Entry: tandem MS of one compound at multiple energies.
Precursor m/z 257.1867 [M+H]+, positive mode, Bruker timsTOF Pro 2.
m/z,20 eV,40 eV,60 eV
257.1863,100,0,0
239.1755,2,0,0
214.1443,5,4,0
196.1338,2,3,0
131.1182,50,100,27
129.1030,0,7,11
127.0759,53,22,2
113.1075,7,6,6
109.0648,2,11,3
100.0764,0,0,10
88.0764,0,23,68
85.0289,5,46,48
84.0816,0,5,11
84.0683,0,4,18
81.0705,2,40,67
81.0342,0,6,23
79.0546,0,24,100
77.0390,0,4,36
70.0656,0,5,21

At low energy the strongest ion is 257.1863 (C13H25N2O3+), but at high energy 79.0546 (C6H7+) outgrows it.
Q: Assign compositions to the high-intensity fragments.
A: 131.1182 C6H15N2O+, 129.1030 C6H13N2O+, 127.0759 C7H11O2+, 109.0648 C7H9O+, 88.0764 C4H10NO+, 85.0289 C4H5O2+, 84.0816 C5H10N+, 84.0683 C4H8N2+
Q: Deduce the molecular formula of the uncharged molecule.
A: C13H24N2O3
Q: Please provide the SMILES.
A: C1CN(C(=O)CCC2CCCO2)CCN1CCO
